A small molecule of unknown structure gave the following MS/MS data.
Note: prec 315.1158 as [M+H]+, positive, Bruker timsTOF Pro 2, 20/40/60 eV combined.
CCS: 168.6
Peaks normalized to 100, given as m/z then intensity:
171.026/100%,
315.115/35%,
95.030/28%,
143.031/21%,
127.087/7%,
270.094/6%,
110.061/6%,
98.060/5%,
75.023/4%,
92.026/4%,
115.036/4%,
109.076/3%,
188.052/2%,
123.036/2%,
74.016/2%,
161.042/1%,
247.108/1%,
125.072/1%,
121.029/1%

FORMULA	C14H16F2N2O4
SMILES	NC(=O)C1(O)CCN(C(=O)c2cccc(OC(F)F)c2)CC1
NAME	1-[3-(difluoromethoxy)benzoyl]-4-hydroxypiperidine-4-carboxamide
